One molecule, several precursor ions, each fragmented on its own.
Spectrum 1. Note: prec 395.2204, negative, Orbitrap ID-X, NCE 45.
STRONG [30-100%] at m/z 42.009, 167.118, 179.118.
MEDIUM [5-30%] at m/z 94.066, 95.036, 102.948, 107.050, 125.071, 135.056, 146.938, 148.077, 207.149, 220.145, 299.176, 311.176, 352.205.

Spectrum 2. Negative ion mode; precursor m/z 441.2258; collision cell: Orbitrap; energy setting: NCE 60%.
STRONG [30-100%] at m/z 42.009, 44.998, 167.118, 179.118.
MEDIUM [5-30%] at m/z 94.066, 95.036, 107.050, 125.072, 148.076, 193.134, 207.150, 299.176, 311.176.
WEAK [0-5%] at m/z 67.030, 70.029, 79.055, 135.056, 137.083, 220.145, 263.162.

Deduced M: 396.2277 from 395.2204 as [M-H]-; 396.2276 from 441.2258 as [M+HCOO]-.
formula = C21H28N6O2
fragments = from the [M-H]- precursor, 311.176 C19H23N2O2-; 179.118 C10H15N2O-; 167.118 C9H15N2O-; 107.050 C7H7O-; 94.066 C6H8N-
smiles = O=C(NC1CCN(C(=O)CCc2ccccc2)CC1)C1CCc2nnnn2CC1
